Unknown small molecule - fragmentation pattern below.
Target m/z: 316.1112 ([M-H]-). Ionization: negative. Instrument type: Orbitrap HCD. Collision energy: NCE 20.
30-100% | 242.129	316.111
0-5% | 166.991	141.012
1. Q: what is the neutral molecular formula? C16H19N3O2S
2. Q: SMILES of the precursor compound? n1ccc(=O)[nH]c1SCC(=O)Nc1ccc(C(C)(C)C)cc1
3. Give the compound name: N-(4-tert-butylphenyl)-2-[(6-oxo-1,6-dihydro-2-pyrimidinyl)sulfanyl]acetamide
